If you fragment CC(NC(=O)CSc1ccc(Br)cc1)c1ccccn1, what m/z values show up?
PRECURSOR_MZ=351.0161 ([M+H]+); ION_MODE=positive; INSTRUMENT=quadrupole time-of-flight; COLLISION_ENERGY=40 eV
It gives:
strong (>30%): 106.0657
medium (5-30%): 78.0337 122.0191 123.0923
weak (<5%): 200.9376
CCS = 165.4
